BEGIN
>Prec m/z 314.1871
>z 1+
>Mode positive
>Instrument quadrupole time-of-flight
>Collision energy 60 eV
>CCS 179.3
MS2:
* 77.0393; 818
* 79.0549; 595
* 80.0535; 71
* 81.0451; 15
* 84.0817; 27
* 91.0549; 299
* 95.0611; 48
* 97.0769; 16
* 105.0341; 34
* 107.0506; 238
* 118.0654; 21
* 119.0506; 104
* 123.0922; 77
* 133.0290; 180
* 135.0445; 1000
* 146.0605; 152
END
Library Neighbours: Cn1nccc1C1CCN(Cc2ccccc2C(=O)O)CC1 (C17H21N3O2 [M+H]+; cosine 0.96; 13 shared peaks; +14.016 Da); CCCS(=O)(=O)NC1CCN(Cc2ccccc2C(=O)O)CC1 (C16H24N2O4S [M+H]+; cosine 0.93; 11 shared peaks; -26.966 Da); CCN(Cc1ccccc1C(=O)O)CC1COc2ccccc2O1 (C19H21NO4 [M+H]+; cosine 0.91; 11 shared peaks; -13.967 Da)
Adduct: [M+H]+
Neutral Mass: 313.1790
Formula: C18H23N3O2
Smiles: c1nn(CC)cc1C1CCN(Cc2ccccc2C(=O)O)CC1
